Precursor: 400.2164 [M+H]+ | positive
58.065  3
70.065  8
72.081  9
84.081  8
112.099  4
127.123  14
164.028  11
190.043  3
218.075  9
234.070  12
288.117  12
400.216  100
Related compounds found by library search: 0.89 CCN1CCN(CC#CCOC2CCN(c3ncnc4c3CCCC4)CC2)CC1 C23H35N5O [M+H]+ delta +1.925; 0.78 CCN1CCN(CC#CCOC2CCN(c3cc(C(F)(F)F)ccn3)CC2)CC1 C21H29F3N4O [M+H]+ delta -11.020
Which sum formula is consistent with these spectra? C21H29N5OS
Annotate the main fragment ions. 288.117 C15H18N3OS+, 234.070 C11H12N3OS+, 127.123 C7H15N2+
Structure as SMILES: CCN1CCN(CC#CCOC2CCN(c3nc4cnccc4s3)CC2)CC1
Instrument: Orbitrap ID-X
Collision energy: stepped or merged NCE 20/45/60
